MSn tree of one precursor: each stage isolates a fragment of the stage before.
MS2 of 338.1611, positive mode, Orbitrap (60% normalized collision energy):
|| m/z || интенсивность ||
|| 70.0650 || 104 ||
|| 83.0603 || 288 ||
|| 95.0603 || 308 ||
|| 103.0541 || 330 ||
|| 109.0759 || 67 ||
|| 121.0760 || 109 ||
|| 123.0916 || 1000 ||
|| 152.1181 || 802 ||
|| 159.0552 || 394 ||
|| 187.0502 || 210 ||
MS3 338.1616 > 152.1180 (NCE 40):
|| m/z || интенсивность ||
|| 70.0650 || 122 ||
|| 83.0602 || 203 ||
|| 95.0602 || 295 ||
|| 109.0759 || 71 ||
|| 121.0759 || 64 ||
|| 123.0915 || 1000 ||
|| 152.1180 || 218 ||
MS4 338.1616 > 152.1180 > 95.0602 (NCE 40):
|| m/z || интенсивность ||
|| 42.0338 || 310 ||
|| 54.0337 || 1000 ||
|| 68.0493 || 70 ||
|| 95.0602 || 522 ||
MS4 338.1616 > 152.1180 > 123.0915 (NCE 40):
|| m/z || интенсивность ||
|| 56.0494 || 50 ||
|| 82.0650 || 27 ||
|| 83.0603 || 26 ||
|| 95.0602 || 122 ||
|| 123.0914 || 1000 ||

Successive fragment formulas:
C18H20N5O2+ -(C10H6N2O2)-> C8H14N3+ -(C3H7N)-> C5H7N2+
C18H20N5O2+ -(C10H6N2O2)-> C8H14N3+ -(CH3N)-> C7H11N2+
What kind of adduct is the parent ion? [M+H]+
Composition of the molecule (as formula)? C18H19N5O2
What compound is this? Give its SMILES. Cn1ccnc1C1CCN(C(=O)Cc2n[nH]c(=O)c3ccccc23)C1
